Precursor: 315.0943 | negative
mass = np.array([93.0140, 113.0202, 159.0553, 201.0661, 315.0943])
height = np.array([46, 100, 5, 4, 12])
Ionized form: [M-H]-. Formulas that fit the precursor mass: C12H15ClF2N6 (+0.3 ppm), C11H24O6S2 (+0.5 ppm), C20H13FN2O (+1.2 ppm), C17H14F2N2O2 (-2.4 ppm), C19H18ClFO (-4.6 ppm); 32 CHNOPSFCl formulas within 5 ppm. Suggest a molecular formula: C17H14F2N2O2. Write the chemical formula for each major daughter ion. 201.0661 C11H9N2O2-; 159.0553 C9H7N2O-; 113.0202 C6H3F2-; 93.0140 C6H2F-. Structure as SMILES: c1ccc(F)c(C(=O)Nc2ccc3c(c2)N(C(C)=O)CC3)c1F. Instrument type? Orbitrap ID-X. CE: stepped or merged NCE 20/30/60.
